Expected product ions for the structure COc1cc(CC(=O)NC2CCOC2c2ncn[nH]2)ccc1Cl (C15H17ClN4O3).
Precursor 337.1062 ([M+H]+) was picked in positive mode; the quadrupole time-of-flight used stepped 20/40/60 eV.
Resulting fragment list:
<x>110.0719 125.0159 125.0829 137.0827 155.0266 155.0939 337.1067</x>
<relInt>13 8 16 41 39 100 52</relInt>
<assignment>"C5H8N3+" "C7H6Cl+" "C5H9N4+" "C6H9N4+" "C8H8ClO+" "C6H11N4O+" "C15H18ClN4O3+"</assignment>
